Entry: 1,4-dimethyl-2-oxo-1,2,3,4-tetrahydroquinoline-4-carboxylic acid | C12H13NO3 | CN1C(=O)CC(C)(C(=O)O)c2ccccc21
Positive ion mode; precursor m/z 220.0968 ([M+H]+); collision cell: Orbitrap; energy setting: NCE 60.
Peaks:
{"masses": [146.096, 131.073, 174.091, 130.065, 159.068, 146.060, 117.057, 132.081, 105.070, 118.065, 115.054, 91.054], "heights": [100, 90, 41, 34, 23, 13, 13, 12, 9, 8, 6, 6]}
